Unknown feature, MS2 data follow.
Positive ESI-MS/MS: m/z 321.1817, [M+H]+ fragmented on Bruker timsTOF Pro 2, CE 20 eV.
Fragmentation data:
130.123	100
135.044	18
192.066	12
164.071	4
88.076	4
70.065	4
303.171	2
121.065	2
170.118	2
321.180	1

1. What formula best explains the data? C17H24N2O4
2. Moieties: amide, methoxy, benzene ring, pyrrolidine
3. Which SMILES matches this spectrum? COc1cccc(C(=O)NCC(=O)N2CCC(OC(C)C)C2)c1
